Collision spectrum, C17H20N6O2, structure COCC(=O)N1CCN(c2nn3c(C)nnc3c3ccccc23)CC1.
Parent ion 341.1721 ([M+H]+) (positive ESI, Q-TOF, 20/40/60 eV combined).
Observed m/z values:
S (over 30%): 341.173 [C17H21N6O2+] | M (5 to 30%): 281.151 [C15H17N6+] 226.109 [C12H12N5+] 185.083 [C10H9N4+] 157.076 | W (up to 5%): 269.151 [C14H17N6+] 267.134 [C14H15N6+] 266.127 212.093 [C11H10N5+] 155.061 129.045 98.084 [C5H10N2+]
